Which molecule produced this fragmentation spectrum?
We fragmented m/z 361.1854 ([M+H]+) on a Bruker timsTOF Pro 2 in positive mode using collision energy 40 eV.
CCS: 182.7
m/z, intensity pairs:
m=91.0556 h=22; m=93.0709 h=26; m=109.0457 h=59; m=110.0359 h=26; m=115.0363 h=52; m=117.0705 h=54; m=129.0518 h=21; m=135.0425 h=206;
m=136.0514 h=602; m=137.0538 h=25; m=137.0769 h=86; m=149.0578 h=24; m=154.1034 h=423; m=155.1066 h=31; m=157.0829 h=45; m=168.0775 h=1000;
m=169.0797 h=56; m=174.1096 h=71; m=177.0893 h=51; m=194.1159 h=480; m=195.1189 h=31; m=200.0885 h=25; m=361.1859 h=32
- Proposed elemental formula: C16H23F3N4O2
- 2D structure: O(C)CCn1ccc(NC(=O)N2CCC(C(F)(F)F)C3(CCC3)C2)n1
